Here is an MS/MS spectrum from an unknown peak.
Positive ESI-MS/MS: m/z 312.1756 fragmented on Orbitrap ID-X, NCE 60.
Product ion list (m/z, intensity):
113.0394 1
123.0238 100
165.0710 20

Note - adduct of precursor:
[M+H]+
What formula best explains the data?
C20H22FNO
2D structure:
O=C(CCCN1CCc2ccccc2CC1)c1ccc(F)cc1
